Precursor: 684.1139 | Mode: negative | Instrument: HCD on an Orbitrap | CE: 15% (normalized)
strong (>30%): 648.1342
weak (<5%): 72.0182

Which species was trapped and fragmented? [M+Cl]-
Anyone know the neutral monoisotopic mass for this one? 649.1443
Assigned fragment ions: 648.1342 C31H24F2N5O7S-
What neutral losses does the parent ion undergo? ClH (hydrogen chloride) to 648.1342
Which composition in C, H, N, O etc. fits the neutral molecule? C31H25F2N5O7S
Proposed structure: COc1ncc(-c2ccc3c(Nc4cc(Oc5cc(F)cc(F)c5)cc(C(=O)O)c4)c(S(=O)(=O)NC4CC4)cnc3c2)c(OC)n1
